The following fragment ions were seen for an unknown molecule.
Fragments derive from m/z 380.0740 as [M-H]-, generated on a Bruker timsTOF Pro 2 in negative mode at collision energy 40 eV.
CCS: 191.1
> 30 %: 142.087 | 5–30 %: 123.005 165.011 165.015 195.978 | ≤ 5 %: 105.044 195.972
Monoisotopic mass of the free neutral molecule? 381.0817
Can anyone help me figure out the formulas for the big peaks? 195.978 C7H4N2OS2-, 165.011 C7H5N2OS-, 142.087 C7H12NO2-
Label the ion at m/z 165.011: C7H5N2OS-
Formula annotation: C16H19N3O4S2
Sum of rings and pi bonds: 9
Functional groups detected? carboxylic acid; amide; thioether; piperidine; thiazole; pyrimidine
Please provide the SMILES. CC1CCC(C(=O)O)CN1C(=O)CSCc1cc(=O)n2ccsc2n1
